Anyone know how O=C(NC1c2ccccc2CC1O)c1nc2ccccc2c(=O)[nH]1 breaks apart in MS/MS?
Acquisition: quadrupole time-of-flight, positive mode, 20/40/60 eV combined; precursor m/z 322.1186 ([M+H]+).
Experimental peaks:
**dominant, 30-100%** 133.0652 [C9H9O+],145.0401 [C8H5N2O+],190.0616 [C9H8N3O2+]
**intermediate, 5-30%** 77.0388 [C6H5+],79.0543 [C6H7+],90.0341,103.0545 [C8H7+],105.0701 [C8H9+],115.0546 [C9H7+],117.0450 [C7H5N2+],173.0347 [C9H5N2O2+],304.1084 [C18H14N3O2+]
CCS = 179.2
